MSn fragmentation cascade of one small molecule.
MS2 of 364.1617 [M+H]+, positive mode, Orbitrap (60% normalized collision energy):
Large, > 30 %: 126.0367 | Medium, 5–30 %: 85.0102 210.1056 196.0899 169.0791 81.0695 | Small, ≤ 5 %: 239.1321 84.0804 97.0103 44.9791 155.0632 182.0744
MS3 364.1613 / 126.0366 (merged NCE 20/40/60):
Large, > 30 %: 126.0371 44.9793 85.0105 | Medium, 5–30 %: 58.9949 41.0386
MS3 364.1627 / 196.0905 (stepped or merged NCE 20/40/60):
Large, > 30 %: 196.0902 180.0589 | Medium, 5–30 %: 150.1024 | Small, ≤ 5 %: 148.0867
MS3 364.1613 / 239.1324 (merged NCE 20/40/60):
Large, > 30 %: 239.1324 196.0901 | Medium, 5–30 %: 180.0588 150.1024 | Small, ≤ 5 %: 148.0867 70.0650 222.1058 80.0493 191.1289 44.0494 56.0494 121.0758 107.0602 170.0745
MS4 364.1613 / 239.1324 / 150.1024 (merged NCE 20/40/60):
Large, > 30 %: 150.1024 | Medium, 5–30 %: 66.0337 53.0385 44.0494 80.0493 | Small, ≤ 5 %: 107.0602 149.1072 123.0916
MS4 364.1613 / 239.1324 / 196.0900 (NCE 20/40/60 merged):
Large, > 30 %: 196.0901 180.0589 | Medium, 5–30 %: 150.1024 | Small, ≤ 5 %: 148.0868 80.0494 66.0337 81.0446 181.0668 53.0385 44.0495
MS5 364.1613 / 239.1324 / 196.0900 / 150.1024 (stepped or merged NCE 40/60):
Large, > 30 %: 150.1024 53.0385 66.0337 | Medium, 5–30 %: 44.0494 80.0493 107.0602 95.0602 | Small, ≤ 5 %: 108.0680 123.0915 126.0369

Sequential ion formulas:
C17H26N5S2+, minus C11H18N4S gives C6H8NS+
C17H26N5S2+, minus C8H12N2S gives C9H14N3S+
C17H26N5S2+, minus C6H7NS gives C11H19N4S+, minus C3H7NS gives C8H12N3+
C17H26N5S2+, minus C6H7NS gives C11H19N4S+, minus C2H5N gives C9H14N3S+, minus CH2S gives C8H12N3+
- Candidate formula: C17H25N5S2
- Name: 4-{4-[(2,4-dimethyl-1,3-thiazol-5-yl)methyl]piperazin-1-yl}-5,6-dimethyl-2-(methylsulfanyl)pyrimidine
- 2D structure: CSc1nc(C)c(C)c(N2CCN(Cc3sc(C)nc3C)CC2)n1
